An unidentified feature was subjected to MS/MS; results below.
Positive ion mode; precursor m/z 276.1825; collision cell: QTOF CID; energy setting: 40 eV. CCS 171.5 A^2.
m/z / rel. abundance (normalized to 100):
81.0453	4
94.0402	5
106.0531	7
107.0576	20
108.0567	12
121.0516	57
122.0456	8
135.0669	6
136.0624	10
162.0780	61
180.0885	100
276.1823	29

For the [M+H]+ case the neutral comes to 276.1825 - 1.0073 = 275.1752 Da.
10 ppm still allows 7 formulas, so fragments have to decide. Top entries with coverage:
C14H21N5O +2.2 ppm, 93%
C12H26N3O2P -3.8 ppm, 83%
C14H29NS2 +3.9 ppm, 35%
C13H26ClN3O -4.4 ppm, 59%
C13H25NO5 +7.1 ppm, 71%
Preferred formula C14H21N5O -- +2.2 ppm, RDBE 7, strongest fragment support.
Diagnostic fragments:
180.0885 C7H10N5O+, loss of C7H12
162.0780 C7H8N5+, loss of C7H14O
136.0624 C5H6N5+, loss of C9H16O
121.0516 C5H5N4+, loss of C9H17NO
Which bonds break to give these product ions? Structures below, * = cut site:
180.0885 *OCCNc1ccc2nncn2n1
162.0780 *CCNc1ccc2nncn2n1
136.0624 *Nc1ccc2nncn2n1
121.0516 *c1ccc2nncn2n1
Identified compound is N-{2-[(2-methylcyclohexyl)oxy]ethyl}-[1,2,4]triazolo[4,3-b]pyridazin-6-amine; C14H21N5O; CC1CCCCC1OCCNc1ccc2nncn2n1
